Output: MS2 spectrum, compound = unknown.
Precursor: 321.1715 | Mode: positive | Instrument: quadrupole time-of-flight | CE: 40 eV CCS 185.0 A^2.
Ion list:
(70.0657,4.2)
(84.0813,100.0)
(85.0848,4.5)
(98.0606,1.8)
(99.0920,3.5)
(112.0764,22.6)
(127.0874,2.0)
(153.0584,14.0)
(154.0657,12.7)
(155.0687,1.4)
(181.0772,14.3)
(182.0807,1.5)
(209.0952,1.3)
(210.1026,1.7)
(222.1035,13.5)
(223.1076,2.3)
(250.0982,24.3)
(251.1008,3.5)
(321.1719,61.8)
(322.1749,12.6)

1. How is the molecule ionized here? [M+H]+
2. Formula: C19H20N4O
3. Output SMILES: Cc1nc(-c2ccc3ccccc3c2)n(CC(=O)N2CCCC2)n1
